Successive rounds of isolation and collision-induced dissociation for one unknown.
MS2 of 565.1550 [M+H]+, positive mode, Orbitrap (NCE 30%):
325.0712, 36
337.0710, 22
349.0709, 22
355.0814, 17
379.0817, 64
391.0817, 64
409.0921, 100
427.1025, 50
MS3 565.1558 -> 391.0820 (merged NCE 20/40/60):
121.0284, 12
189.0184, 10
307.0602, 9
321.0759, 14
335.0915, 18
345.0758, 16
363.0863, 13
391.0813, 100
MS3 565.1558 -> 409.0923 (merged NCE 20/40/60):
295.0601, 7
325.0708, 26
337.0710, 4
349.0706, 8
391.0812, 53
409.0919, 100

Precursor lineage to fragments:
C26H29O14+ -(C4H14O7)-> C22H15O7+
C26H29O14+ -(C4H12O6)-> C22H17O8+
Formula	C26H28O14
Smiles	O=c1cc(-c2ccc(O)cc2)oc2c(C3OCC(O)C(O)C3O)c(O)c(C3OC(CO)C(O)C(O)C3O)c(O)c12
Name	Schaftoside
